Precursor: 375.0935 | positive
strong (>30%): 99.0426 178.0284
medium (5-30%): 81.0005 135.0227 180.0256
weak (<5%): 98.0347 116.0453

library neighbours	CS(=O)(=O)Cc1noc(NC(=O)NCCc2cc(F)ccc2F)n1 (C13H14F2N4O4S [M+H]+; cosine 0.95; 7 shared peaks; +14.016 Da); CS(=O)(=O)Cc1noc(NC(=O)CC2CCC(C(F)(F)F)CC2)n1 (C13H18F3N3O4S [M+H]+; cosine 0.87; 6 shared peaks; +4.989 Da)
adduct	[M+H]+
formula	C14H16F2N4O4S
rdbe	8
smiles	CC(CNC(=O)Nc1nc(CS(C)(=O)=O)no1)c1ccc(F)cc1F
name	1-[2-(2,4-difluorophenyl)propyl]-3-[3-(methanesulfonylmethyl)-1,2,4-oxadiazol-5-yl]urea
instrument	Bruker timsTOF Pro 2
collision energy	40 eV
ccs	181.7
